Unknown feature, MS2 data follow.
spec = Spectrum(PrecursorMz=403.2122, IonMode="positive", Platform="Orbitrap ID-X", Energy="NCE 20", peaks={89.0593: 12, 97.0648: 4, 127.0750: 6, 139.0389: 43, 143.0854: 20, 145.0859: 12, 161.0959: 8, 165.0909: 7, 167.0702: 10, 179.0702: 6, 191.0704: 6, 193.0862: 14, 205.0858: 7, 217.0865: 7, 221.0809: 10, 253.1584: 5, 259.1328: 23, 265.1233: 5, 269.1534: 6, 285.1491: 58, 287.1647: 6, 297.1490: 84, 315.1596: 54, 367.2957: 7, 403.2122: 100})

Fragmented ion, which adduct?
[M+H]+
Formula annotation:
C23H30O6
Annotated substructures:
alcohol, methoxy
Annotated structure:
COc1cc(C=CC=CC=CC(C)=CC2(C)OC(C)C(C)(O)C2O)oc(=O)c1C
Producer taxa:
Aspergillus terreus
